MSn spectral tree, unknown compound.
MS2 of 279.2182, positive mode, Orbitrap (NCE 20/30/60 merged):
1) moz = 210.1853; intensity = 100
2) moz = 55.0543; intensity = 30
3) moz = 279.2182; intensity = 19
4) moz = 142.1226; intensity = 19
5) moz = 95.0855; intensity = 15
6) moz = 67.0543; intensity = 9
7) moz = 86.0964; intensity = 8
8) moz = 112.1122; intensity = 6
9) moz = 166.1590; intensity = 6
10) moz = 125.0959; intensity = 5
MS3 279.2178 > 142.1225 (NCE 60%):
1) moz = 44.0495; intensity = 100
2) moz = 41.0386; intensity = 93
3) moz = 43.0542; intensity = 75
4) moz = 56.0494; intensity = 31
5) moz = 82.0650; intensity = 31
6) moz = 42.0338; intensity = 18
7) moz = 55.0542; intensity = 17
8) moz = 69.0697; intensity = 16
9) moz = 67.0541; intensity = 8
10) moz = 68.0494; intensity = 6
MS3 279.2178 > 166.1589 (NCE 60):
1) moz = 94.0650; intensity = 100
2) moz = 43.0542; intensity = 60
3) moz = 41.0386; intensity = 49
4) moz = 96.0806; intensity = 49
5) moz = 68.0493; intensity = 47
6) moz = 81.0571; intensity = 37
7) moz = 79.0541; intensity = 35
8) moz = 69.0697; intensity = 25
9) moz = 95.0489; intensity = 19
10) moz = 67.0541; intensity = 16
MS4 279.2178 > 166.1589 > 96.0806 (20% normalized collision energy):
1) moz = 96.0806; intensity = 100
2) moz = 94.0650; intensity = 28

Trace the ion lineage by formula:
C15H27N4O+ -(C7H11N3)-> C8H16NO+
C15H27N4O+ -(C4H7N3O)-> C11H20N+ -(C5H10)-> C6H10N+
ADDUCT	[M+H]+
FORMULA	C15H26N4O
SMILES	CC(NC1CCOC2(CCC2)C1)C(C)(C)n1cncn1
